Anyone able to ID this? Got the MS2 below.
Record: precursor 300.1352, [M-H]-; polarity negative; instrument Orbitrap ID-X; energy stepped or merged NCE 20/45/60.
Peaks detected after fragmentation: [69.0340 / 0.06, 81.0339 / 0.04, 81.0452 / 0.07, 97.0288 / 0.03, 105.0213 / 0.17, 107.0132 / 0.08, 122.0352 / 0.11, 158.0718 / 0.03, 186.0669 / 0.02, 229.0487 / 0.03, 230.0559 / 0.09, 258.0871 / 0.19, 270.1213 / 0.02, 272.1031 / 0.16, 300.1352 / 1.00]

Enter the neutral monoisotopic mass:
301.1426
What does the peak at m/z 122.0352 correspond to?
C5H4N3O-
What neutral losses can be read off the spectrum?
C2H4 (ethylene) to 272.1031, C3H6 (propene) to 258.0871
Empirical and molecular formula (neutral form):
C16H19N3O3
Structure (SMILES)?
Cc1cc(NC(=O)c2ccc3c(c2)OCCO3)n(C(C)C)n1
